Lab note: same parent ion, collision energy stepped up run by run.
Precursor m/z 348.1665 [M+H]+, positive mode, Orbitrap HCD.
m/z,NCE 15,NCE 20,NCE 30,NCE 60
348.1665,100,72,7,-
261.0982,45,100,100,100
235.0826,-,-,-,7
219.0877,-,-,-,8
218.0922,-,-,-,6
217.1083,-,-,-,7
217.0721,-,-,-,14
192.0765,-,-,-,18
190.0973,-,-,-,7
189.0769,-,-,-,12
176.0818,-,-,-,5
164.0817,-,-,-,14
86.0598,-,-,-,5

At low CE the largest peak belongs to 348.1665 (C16H22N5O4+); by high CE, 261.0982 (C12H13N4O3+) is largest.
fragments	261.0982 C12H13N4O3+; 217.0721 C10H9N4O2+; 189.0769 C9H9N4O+
formula	C16H21N5O4
smiles	Cc1oc2nc3c(c(=O)n(CCN4CCOCC4)c(=O)n3C)n2c1C
